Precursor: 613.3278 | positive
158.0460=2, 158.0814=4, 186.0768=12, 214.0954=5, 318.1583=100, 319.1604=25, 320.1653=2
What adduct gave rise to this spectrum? [2M+Na]+
Determine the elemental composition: C18H21N3O
What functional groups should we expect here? amide, benzene ring, pyrazole
Structure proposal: CC(c1ccccc1)N(C(=O)c1cc2n(n1)CCC2)C1CC1
MS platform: Bruker timsTOF Pro 2
Energy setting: 60 eV
Collision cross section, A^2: 252.6
